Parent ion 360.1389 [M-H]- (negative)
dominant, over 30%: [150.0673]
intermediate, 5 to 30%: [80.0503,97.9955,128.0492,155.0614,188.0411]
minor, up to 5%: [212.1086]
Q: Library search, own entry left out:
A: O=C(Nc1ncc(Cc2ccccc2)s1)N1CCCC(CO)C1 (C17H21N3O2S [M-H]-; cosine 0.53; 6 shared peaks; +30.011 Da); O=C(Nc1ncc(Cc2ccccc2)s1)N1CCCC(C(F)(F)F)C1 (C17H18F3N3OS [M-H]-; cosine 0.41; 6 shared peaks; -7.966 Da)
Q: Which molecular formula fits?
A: C18H23N3O3S
Q: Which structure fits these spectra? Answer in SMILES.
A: N(C(=O)N1CCCC(OCCO)C1)c1ncc(Cc2ccccc2)s1
Q: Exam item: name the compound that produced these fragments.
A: N-(5-benzyl-1,3-thiazol-2-yl)-3-(2-hydroxyethoxy)piperidine-1-carboxamide
Q: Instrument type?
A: Bruker timsTOF Pro 2
Q: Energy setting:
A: 60 eV
Q: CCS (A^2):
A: 192.0
